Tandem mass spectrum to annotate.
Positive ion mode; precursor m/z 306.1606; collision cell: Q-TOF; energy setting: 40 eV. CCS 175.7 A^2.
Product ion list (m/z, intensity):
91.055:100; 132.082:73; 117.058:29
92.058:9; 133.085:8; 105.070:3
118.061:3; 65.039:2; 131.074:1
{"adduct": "[M+H-CH3OH]+", "formula": "C20H23N3O2", "smiles": "COCc1ccccc1NC(C)c1nnc(-c2ccc(C)c(C)c2)o1"}
